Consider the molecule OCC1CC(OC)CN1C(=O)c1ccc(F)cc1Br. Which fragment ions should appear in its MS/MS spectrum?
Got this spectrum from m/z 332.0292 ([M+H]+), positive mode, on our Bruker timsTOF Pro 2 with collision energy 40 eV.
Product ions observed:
172.9397/0.14;200.9352/1.00
Ion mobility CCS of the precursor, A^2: 158.9
